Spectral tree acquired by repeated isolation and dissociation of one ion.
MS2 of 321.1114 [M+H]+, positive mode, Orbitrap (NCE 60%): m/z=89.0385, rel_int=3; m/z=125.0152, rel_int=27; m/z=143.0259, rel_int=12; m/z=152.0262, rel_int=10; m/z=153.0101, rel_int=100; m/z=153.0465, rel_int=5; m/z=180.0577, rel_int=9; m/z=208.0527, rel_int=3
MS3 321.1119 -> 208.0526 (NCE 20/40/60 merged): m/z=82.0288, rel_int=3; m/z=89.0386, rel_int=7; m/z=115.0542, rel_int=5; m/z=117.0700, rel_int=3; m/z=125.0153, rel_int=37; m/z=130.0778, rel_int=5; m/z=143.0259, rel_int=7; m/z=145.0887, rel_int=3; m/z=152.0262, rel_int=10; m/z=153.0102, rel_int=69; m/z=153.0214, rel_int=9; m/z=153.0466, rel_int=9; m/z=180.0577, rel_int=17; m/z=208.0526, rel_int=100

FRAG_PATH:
C15H18ClN4O2+ -(C4H7N3O)-> C11H11ClNO+
formula	C15H17ClN4O2
smiles	Cc1cc(C(=O)NC(C)(Cn2cccn2)C(N)=O)ccc1Cl
